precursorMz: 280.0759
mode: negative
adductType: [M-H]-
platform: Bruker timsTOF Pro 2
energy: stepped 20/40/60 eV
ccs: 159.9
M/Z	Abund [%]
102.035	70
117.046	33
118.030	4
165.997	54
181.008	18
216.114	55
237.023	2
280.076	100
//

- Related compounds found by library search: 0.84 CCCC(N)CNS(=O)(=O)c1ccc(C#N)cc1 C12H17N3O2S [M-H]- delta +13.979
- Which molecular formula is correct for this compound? C12H15N3O3S
- Key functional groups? amide, nitrile, sulfonamide, benzene ring
- Write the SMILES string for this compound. CC(C)C(NS(=O)(=O)c1cccc(C#N)c1)C(N)=O
